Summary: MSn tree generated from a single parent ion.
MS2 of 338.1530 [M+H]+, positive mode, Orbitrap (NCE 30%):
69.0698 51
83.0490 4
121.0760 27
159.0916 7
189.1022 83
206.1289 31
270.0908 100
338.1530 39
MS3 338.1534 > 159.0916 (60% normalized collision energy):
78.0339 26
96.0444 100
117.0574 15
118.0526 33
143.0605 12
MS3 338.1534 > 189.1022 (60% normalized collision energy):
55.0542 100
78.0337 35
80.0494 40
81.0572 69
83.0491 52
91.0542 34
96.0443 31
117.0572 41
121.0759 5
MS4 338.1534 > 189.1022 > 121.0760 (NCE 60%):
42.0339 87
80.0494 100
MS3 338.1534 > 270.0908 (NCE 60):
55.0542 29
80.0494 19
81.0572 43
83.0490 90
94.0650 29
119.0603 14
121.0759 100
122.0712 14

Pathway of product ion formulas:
C16H24N3O3S+ -(C6H13NO3S)-> C10H11N2+
C16H24N3O3S+ -(C5H11NO2S)-> C11H13N2O+ -(C4H4O)-> C7H9N2+
C16H24N3O3S+ -(C5H8)-> C11H16N3O3S+
1. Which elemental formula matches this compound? C16H23N3O3S
2. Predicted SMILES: c1(S(=O)(=O)NC2CC(C)C2)cccc(N2CC3COCC3C2)n1
